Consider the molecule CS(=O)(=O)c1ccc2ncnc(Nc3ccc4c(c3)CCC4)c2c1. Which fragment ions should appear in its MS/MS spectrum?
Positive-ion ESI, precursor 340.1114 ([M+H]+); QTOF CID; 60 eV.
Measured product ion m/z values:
large, above 30% of base peak: 260.119
medium, 5-30%: 115.055 233.107
small, below 5%: 219.093 220.100 232.088 258.103 259.110
